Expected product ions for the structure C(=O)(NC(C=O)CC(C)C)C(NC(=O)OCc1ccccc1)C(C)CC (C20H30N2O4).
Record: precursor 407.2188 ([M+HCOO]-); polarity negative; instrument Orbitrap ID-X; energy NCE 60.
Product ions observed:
Dominant (above 30% of base peak): [41.998]
Intermediate (5-30%): [44.998 97.004 99.081 196.085]
Minor (below 5%): [82.066 139.015 140.071 168.090 191.155 210.149 253.155]
